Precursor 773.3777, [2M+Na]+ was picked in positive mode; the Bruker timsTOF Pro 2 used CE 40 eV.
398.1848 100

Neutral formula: C23H25N3O2.
